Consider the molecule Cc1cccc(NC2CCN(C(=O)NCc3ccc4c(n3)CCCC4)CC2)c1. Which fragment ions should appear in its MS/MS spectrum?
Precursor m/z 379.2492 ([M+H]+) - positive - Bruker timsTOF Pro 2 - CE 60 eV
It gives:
146.0968:100[C10H12N+] 105.0704:8[C8H9+] 131.0734:8[C9H9N+] 189.1028:7[C11H13N2O+] 144.0810:7[C10H10N+] 118.0657:6[C8H8N+] 91.0549:4[C7H7+]
CCS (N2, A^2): 207.1
